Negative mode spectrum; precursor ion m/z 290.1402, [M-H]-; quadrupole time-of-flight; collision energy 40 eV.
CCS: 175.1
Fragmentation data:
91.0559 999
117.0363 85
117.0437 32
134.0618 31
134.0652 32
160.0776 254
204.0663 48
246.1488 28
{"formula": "C16H21NO4", "smiles": "CC(C)OC1(C)CC1NC(=O)Cc1ccc(C(=O)O)cc1"}
